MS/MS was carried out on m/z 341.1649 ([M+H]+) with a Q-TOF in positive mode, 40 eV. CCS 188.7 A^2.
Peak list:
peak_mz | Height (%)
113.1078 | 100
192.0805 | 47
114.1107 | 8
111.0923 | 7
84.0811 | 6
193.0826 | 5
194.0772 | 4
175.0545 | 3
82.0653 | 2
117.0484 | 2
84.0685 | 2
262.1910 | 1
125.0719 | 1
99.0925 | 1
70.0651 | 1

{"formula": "C15H24N4O3S", "smiles": "O=S(N)(=O)N1CCN(C(C)C(=O)Nc2ccc(C)c(C)c2)CC1", "name": "N-(3,4-dimethylphenyl)-2-(4-sulfamoylpiperazin-1-yl)propanamide"}
